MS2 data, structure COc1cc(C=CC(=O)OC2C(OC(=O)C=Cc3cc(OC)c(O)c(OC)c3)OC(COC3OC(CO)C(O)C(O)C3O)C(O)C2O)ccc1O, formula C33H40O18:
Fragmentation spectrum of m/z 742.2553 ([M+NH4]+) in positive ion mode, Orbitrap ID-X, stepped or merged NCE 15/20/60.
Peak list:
**abundant (above 30% of base peak)** 145.028, 175.039, 177.055, 207.065, 339.107, 369.118
**less abundant (5-30%)** 91.054, 117.033, 119.049, 147.044, 149.060, 387.129
